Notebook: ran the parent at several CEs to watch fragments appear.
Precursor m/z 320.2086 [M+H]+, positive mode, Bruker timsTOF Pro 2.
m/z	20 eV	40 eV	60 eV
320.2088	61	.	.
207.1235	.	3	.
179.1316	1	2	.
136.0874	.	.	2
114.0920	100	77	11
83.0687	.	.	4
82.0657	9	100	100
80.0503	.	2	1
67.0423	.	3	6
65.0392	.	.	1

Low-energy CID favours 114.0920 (C6H12NO+), whereas high-energy CID favours 82.0657 (C5H8N+).
{"formula": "C16H25N5O2", "smiles": "COC1CC(C(=O)N2CCN(c3ccnc(C)n3)CC2)N(C)C1"}
